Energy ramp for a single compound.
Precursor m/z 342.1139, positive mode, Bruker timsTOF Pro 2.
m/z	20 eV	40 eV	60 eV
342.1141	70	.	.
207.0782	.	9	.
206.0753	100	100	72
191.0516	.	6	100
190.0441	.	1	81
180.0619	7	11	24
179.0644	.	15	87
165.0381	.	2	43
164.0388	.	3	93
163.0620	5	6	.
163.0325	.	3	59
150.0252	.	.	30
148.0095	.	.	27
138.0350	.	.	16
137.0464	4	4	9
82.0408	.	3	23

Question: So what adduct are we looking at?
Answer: [M+H]+
Question: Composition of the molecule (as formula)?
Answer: C15H15N7OS
Question: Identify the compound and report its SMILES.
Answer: CCc1cc2c(NC(C)c3nnc4c(=O)[nH]ccn34)ncnc2s1
Question: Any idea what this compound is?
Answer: 3-[1-({6-ethylthieno[2,3-d]pyrimidin-4-yl}amino)ethyl]-7H,8H-[1,2,4]triazolo[4,3-a]pyrazin-8-one
